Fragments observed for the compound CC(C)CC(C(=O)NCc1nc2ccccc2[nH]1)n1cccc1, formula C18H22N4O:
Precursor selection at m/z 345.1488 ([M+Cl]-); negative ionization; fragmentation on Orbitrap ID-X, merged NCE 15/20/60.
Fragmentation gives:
41.9981 = 55 "CNO-", 66.0344 = 30 "C4H4N-", 117.0453 = 40 "C7H5N2-", 146.0718 = 820 "C8H8N3-", 309.1718 = 1000 "C18H21N4O-"
345.1481 = 58
